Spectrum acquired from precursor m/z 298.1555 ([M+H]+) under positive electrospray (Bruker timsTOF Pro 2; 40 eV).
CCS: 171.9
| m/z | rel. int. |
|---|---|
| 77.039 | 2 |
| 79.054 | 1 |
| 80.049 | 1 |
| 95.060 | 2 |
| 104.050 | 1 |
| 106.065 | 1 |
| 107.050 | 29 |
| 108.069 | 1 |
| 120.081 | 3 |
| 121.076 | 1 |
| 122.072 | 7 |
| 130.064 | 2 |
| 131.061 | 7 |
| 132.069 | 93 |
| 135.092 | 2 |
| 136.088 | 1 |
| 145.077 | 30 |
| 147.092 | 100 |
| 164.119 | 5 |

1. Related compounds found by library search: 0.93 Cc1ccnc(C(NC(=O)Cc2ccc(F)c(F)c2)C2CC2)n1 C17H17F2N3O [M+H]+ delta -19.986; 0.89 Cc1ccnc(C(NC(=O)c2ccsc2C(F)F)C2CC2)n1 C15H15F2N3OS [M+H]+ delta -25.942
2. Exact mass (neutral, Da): 297.1477
3. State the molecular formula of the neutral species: C17H19N3O2
4. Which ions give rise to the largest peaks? 147.092 C9H11N2+, 145.077 C9H9N2+, 132.069 C8H8N2+, 131.061 C8H7N2+, 107.050 C7H7O+
5. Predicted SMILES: Cc1ccnc(C(NC(=O)Cc2ccc(O)cc2)C2CC2)n1
